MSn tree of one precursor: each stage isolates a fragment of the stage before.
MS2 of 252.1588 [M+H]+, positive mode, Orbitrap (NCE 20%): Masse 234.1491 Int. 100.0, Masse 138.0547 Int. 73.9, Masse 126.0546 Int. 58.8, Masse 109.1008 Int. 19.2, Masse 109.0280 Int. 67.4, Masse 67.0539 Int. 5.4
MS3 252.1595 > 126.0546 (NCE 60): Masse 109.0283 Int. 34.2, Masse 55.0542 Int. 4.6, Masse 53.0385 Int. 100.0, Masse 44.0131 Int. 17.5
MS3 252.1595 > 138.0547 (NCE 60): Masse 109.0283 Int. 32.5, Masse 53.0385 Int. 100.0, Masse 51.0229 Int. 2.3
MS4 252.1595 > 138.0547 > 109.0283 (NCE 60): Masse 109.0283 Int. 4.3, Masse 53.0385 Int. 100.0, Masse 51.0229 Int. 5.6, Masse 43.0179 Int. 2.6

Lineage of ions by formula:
C14H22NO3+ -(C8H14O)-> C6H8NO2+
C14H22NO3+ -(C7H14O)-> C7H8NO2+ -(CH3N)-> C6H5O2+
FORMULA	C14H21NO3
SMILES	Cc1ccc(C(=O)NCC2(O)CCCCCC2)o1
NAME	N-[(1-hydroxycycloheptyl)methyl]-5-methylfuran-2-carboxamide
